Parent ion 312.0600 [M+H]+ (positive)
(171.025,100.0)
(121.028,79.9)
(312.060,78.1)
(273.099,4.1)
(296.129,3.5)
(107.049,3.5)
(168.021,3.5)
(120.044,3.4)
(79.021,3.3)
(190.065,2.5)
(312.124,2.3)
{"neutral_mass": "311.0525", "formula": "C15H12ClF2NO2", "fragments": "171.025 C8H5F2O2+; 168.021 C8H7ClNO+; 121.028 C7H5O2+; 120.044 C7H6NO+; 107.049 C7H7O+", "groups": "amide, benzene ring, aryl chloride", "smiles": "Cc1ccc(Cl)cc1NC(=O)c1ccc(OC(F)F)cc1", "instrument": "Orbitrap ID-X", "collision_energy": "merged NCE 20/30/60"}
